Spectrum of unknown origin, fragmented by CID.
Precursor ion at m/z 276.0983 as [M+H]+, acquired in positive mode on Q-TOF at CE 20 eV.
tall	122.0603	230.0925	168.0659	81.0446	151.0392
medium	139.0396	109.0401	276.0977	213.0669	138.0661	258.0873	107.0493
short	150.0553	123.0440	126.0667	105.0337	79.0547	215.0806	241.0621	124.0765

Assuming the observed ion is [M+H]+, M is 276.0983 - 1.0073 = 275.0910 Da.
30 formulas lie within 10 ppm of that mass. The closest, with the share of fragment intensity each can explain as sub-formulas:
C13H13N3O4 +1.5 ppm, 100%
C10H14FN3O5 -2.6 ppm, 100%
C11H18NO5P -4.5 ppm, 84%
C8H14ClN7O2 +4.6 ppm, 100%
Fragment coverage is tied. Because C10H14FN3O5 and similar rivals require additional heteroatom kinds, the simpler C13H13N3O4 is chosen (+1.5 ppm; RDBE 9).
Given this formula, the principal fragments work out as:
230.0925 C12H12N3O2+, loss of formic acid (or H2O + CO) (CH2O2)
168.0659 C8H10NO3+, loss of C5H4N2O
151.0392 C8H7O3+, loss of C5H7N3O
122.0603 C7H8NO+, loss of C6H6N2O3
81.0446 C4H5N2+, loss of C9H9NO4
Candidate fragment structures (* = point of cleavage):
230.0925 *C1c2ccoc2CCN1C(=O)Cc1ccn[nH]1
168.0659 *N1CCc2occc2C1C(=O)O
151.0392 *CCc1occc1C(*)C(=O)O
122.0603 *C1c2ccoc2CCN1*
The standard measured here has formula C13H13N3O4 and structure O=C(O)C1c2ccoc2CCN1C(=O)Cc1ccn[nH]1.
Similar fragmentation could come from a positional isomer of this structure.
